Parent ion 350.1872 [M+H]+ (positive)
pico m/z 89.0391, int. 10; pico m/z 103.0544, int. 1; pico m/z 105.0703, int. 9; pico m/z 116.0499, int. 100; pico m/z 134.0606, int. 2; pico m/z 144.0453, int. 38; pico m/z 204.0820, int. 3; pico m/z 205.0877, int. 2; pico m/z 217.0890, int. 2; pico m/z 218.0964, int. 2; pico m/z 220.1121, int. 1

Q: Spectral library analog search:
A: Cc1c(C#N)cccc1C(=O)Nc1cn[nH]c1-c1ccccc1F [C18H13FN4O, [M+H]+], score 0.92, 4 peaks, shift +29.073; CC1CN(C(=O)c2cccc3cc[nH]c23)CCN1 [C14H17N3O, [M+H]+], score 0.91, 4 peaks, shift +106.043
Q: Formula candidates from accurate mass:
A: C15H28ClF4NO (+1.1 ppm), C21H23N3O2 (+2.6 ppm), C18H27ClF3N (+4.3 ppm), C17H29ClFNO3 (-5.9 ppm), C16H23F4N3O (+6.3 ppm); 38 CHNOPSFCl formulas within 10 ppm
Q: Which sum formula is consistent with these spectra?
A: C21H23N3O2
Q: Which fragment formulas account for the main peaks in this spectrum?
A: 144.0453 C9H6NO+; 116.0499 C8H6N+; 105.0703 C8H9+; 89.0391 C7H5+
Q: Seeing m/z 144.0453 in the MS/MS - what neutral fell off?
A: C12H18N2O
Q: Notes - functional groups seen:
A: amide; alcohol; tertiary amine; benzene ring; indole; pyrrolidine
Q: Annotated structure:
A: [nH]1ccc2c(C(=O)NCc3ccccc3CN3CCC(O)C3)cccc12
Q: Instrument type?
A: Bruker timsTOF Pro 2
Q: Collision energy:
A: 60 eV
Q: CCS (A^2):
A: 185.0
